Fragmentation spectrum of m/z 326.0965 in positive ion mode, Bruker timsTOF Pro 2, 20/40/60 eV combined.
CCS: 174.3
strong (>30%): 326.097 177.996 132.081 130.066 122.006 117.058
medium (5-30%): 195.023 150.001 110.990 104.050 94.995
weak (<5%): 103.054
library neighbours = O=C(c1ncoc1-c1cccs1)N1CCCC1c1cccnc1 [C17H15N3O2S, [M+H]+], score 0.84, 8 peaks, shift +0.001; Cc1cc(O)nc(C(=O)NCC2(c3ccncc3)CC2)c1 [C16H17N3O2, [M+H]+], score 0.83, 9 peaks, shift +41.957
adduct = [M+H]+
formula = C17H15N3O2S
precursor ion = C17H16N3O2S+
rdbe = 12
smiles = O=C(NCC1(c2ccncc2)CC1)c1ncoc1-c1cccs1
